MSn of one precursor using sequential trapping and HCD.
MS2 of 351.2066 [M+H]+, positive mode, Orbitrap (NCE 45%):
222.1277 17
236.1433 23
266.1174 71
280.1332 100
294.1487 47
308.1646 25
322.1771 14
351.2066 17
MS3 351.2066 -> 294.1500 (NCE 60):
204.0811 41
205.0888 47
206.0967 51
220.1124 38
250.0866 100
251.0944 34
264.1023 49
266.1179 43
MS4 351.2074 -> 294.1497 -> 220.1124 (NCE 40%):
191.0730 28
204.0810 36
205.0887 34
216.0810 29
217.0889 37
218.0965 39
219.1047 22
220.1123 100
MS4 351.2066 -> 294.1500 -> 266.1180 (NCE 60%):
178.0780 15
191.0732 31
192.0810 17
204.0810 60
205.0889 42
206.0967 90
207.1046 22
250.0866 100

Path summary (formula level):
C22H27N2O2+ -(C3H7N)-> C19H20NO2+ -(C3H6O2)-> C16H14N+
C22H27N2O2+ -(C3H7N)-> C19H20NO2+ -(C2H4)-> C17H16NO2+
formula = C22H26N2O2
class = Alkaloids and derivatives / Eburnan-type alkaloids
smiles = CCOC(=O)C1=CC2(CC)CCCN3CCc4c(n1c1ccccc41)C32
name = vinpocetine
reported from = Catharanthus roseus
